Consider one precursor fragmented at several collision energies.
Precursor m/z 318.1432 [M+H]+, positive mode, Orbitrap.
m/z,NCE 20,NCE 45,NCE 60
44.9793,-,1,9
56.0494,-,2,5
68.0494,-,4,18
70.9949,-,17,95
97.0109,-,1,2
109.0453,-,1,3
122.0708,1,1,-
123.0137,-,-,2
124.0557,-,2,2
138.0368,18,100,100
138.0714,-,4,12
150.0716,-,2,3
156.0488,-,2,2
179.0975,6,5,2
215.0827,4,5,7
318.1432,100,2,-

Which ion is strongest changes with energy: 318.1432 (C17H21FN3S+) at the low end, 138.0368 (C7H8NS+) at the high end.
Formula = C17H20FN3S
Smiles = Fc1ccccc1N1CCN(Cc2csc(C3CC3)n2)CC1
